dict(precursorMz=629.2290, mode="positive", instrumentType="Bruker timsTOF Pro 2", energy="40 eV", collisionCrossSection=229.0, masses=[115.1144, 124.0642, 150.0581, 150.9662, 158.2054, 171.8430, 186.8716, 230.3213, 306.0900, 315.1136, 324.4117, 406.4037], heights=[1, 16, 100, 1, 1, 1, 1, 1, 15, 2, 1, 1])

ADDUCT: [2M+H]+
NEUTRAL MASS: 314.1100
FORMULA: C14H19FN2O3S
FRAGMENTS: 150.0581 C5H12NO2S+
GROUPS: sulfone, urea, benzene ring, aryl fluoride
SMILES: Cc1ccc(CNC(=O)NCC2CCCS2(=O)=O)cc1F
